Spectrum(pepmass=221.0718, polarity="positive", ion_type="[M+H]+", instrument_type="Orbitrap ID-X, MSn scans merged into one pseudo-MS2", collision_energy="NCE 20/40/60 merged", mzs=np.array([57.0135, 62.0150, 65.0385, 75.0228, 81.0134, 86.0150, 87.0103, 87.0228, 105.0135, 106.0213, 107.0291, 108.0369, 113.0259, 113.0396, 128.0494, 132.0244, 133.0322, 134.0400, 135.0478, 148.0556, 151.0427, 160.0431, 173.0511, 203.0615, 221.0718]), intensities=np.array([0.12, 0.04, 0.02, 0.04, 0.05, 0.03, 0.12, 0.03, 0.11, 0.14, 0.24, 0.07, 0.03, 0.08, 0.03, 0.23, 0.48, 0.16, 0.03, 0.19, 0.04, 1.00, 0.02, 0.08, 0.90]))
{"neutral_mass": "220.0648", "candidate_formulas": "C11H9FN2O2 (-1.3 ppm), C8H13ClF4 (+1.5 ppm), C12H13O2P (-3.6 ppm), C14H8N2O (+3.9 ppm), C13H13ClO (-4.4 ppm); 6 CHNOPSFCl formulas within 5 ppm", "formula": "C11H9FN2O2", "fragments": "203.0615 C11H8FN2O+, 160.0431 C9H5FN2+, 75.0228 C6H3+", "neutral_losses": "H2O (water) to 203.0615", "name": "1-(3-fluorophenyl)-5-methyl-1H-pyrazole-3-carboxylic acid", "smiles": "Fc1cccc(-n2nc(C(=O)O)cc2C)c1"}
